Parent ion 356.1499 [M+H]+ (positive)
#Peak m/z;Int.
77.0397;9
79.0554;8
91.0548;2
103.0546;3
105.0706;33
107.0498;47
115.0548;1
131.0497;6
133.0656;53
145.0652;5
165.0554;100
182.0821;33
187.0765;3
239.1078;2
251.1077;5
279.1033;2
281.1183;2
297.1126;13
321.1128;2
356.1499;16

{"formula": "C20H21NO5", "fragments": "297.1126 C18H17O4+; 182.0821 C9H12NO3+; 165.0554 C9H9O3+; 133.0656 C9H9O+; 107.0498 C7H7O+; 105.0706 C8H9+; 79.0554 C6H7+; 77.0397 C6H5+", "diagnostic_ions": "77.0397 = phenyl", "groups": "carboxylic acid, amide, benzene ring", "smiles": "O=C(O)COc1cccc(CNC(=O)CC2CCOc3ccccc32)c1", "instrument": "Bruker timsTOF Pro 2", "collision_energy": "20/40/60 eV combined", "ccs": "180.6"}
